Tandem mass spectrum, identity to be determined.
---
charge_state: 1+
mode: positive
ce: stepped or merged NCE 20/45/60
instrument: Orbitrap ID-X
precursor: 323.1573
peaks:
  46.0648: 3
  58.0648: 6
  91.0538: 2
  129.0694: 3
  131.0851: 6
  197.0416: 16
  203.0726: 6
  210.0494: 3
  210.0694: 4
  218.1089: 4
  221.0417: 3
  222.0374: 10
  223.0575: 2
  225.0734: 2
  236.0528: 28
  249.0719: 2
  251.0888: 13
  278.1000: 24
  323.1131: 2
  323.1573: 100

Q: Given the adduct [M+H]+, what is the neutral mass? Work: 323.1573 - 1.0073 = 322.1500 Da.
Of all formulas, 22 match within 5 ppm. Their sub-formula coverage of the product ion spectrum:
C12H18N8O3 -0.5 ppm, 90%
C12H23F5N2S -0.6 ppm, 88%
C20H22N2S -1.1 ppm, 96%
Anyone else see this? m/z 203.0726 fits C15H9N+ from C20H22N2S but nothing from C12H18N8O3.
Looks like C20H22N2S is the answer: fragments fit, -1.1 ppm, RDBE 11.
Formulas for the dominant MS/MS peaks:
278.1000 C18H16NS+, loss of dimethylamine or ethylamine (C2H7N)
251.0888 C17H15S+, loss of C3H8N2
236.0528 C15H10NS+, loss of C5H13N
222.0374 C14H8NS+, loss of C6H15N
203.0726 C15H9N+, loss of C5H14NS
197.0416 C13H9S+, loss of C7H14N2
131.0851 C10H11+, loss of C10H12N2S
Confirmed: CN(C)CCCC1c2ccccc2Sc2ccccc2C1C#N (C20H22N2S).
